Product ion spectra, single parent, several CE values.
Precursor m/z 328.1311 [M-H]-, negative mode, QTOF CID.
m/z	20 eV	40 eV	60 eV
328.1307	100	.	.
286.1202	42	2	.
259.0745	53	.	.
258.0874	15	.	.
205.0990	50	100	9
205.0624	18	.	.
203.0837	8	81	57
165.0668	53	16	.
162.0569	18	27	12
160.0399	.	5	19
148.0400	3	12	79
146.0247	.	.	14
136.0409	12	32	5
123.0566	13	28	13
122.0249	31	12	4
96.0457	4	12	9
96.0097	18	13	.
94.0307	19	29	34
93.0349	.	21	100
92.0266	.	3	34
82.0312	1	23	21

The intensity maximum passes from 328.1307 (C17H18N3O4-) at low energy to 93.0349 (C6H5O-) at high energy.
Question: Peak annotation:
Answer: 286.1202 C15H16N3O3-, 258.0874 C13H12N3O3-, 205.0990 C11H13N2O2-, 205.0624 C10H9N2O3-, 203.0837 C11H11N2O2-, 165.0668 C8H9N2O2-, 162.0569 C9H8NO2-, 160.0399 C9H6NO2-
Question: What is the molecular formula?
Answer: C17H19N3O4
Question: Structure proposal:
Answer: Cc1cc(CC(=O)N2CCN(C(=O)c3cccc(O)c3)CC2)no1
